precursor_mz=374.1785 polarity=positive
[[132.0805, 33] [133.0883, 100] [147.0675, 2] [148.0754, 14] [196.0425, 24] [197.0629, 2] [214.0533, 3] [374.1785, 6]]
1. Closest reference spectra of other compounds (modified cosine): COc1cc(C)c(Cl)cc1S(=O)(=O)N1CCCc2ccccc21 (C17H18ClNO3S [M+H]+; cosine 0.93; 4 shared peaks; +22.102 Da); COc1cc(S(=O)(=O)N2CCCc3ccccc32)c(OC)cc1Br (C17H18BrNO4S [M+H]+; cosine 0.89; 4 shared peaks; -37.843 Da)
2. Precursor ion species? [M+H]+
3. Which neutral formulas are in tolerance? C12H29FN5O3PS (-0.1 ppm), C21H27NO3S (+0.2 ppm), C12H27N3O10 (+4.2 ppm); 33 CHNOPSFCl formulas within 5 ppm
4. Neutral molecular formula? C21H27NO3S
5. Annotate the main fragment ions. 196.0425 C9H10NO2S+, 133.0883 C9H11N+, 132.0805 C9H10N+
6. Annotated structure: CCOc1cc(C)c(C(C)C)cc1S(=O)(=O)N1CCCc2ccccc21
7. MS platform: Orbitrap ID-X
8. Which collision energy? NCE 20
